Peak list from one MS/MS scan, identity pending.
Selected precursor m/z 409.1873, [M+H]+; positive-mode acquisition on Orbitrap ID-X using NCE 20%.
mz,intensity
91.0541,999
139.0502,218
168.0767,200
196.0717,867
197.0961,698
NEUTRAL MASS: 408.1798
PRECURSOR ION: C22H25N4O4+
FRAGMENTS: 197.0961 C14H13O+; 196.0717 C8H10N3O3+; 91.0541 C7H7+
DIAGNOSTIC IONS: 91.0541 = benzyl/tropylium
FORMULA: C22H24N4O4
RDBE: 13
GROUPS: amide; methoxy; benzene ring; pyrazole
SMILES: COc1nn(C)cc1C(=O)NCC(=O)NCc1ccc(OCc2ccccc2)cc1
